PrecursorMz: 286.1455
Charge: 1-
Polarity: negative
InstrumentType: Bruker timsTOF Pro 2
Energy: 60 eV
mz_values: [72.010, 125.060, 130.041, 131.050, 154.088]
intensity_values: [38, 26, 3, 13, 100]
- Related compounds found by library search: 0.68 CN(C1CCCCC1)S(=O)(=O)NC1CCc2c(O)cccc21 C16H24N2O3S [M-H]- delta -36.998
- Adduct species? [M-H]-
- From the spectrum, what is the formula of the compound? C17H21NO3
- PRECURSOR_FORMULA: C17H20NO3-
- Compute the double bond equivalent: 8
- Annotation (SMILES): Cc1ccccc1CC(=O)N1CC2(CCCC2)C1C(=O)O
